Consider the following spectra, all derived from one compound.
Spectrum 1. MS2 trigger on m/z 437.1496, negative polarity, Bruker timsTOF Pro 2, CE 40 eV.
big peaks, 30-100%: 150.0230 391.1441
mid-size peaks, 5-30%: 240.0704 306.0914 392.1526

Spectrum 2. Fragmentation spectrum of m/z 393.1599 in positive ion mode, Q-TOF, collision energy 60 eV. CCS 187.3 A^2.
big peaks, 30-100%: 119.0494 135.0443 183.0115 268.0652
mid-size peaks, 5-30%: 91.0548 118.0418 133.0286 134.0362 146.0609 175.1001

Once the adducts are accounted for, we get 392.1514 from 437.1496 as [M+HCOO]-; 392.1526 from 393.1599 as [M+H]+.
Formula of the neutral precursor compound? C18H24N4O4S
Which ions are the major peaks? from the [M+H]+ precursor, 268.0652 C12H14NO4S+; 183.0115 C8H7O3S+; 146.0609 C9H8NO+; 119.0494 C8H7O+; 91.0548 C7H7+
Canonical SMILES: Cc1ccc(S(=O)(=O)N2CCOCC2)cc1C(=O)NCCCn1ccnc1
